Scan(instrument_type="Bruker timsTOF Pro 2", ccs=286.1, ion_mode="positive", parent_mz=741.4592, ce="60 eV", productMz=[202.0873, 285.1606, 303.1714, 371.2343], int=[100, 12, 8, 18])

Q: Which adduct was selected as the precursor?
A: [2M+H]+
Q: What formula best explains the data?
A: C22H30N2O3
Q: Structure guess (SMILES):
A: O(C1CCCC1)C1CCN(C(=O)c2ccc(CN3CCCC3=O)cc2)CC1
